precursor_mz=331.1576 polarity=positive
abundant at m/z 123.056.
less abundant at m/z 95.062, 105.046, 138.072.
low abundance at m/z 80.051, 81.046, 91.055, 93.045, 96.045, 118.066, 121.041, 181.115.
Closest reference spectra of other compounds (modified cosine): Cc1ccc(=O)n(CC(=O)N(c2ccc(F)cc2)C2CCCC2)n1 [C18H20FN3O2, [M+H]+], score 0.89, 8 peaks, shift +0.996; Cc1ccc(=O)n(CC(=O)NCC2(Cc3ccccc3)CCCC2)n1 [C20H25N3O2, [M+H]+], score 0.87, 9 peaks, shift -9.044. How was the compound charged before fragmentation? [M+H]+. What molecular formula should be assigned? C17H19FN4O2. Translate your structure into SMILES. Cc1ccc(=O)n(CC(=O)N2CCN(c3ccccc3F)CC2)n1. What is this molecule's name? 2-{2-[4-(2-fluorophenyl)piperazin-1-yl]-2-oxoethyl}-6-methyl-2,3-dihydropyridazin-3-one. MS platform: Bruker timsTOF Pro 2. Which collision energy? 60 eV. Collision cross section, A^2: 170.5.
